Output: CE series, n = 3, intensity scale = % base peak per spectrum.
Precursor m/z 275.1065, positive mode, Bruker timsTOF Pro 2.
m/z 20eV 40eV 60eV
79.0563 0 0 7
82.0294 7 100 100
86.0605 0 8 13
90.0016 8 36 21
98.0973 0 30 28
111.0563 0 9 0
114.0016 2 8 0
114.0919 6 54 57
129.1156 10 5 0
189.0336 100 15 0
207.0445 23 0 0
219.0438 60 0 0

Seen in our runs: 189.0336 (C6H9N2O3S+) tops the low-energy scan, 82.0294 (C4H4NO+) tops the high-energy scan.
1. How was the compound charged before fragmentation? [M+H]+
2. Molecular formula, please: C11H18N2O4S
3. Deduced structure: O1CCN(S(=O)(=O)Cc2ccon2)CC1C(C)C
